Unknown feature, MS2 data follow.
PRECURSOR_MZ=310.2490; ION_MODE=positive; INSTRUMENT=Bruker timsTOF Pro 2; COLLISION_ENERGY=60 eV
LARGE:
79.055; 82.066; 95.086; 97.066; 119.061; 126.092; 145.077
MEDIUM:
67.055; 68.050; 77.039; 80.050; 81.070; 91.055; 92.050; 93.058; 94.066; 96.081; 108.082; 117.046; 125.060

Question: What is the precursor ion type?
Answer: [M+H]+
Question: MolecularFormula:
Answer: C17H31N3O2
Question: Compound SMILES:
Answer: CN(C)C1(CNC(=O)C23CNCC2CCOC3)CCCCC1
Question: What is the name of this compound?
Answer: rac-(3aR,7aR)-N-{[1-(dimethylamino)cyclohexyl]methyl}-octahydropyrano[3,4-c]pyrrole-3a-carboxamide
